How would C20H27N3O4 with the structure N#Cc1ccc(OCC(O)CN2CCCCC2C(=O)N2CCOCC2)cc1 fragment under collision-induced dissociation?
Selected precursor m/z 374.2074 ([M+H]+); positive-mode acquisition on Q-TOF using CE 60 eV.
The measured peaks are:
m/z;I(rel)
69.0582;12
82.0658;8
83.0731;6
84.0816;44
96.0815;37
97.0892;100
102.0343;7
122.0971;12
124.1127;17
132.0447;8
140.1074;40
259.1451;34
Ion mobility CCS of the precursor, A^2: 197.9
